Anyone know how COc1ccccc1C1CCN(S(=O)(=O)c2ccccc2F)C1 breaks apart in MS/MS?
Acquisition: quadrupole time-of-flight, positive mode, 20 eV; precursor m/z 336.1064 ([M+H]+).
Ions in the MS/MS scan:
ProductMz I(rel)
336.107 11.9
230.047 5.8
228.049 88.1
188.018 31.7
161.097 100.0
158.992 13.5
119.049 2.7
91.055 2.2
Ion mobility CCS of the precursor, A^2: 166.8
